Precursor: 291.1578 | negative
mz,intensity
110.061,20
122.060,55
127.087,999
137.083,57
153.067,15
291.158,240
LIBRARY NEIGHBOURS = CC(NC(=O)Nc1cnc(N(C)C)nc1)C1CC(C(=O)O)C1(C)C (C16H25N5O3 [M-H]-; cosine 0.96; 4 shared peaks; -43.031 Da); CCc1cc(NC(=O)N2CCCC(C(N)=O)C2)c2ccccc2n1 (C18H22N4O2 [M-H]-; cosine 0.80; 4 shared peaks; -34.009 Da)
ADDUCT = [M-H]-
CANDIDATE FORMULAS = C13H20N6O2 (+1.0 ppm), C12H25ClN4O2 (-5.2 ppm), C14H29O2PS (+8.5 ppm); 18 CHNOPSFCl formulas within 10 ppm
FORMULA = C13H20N6O2
GROUPS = amide, urea, piperidine, pyrimidine
SMILES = CN(C)c1ncc(NC(=O)N2CCCC(C(N)=O)C2)cn1
INSTRUMENT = Bruker timsTOF Pro 2
COLLISION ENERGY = 20/40/60 eV combined
CCS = 172.9
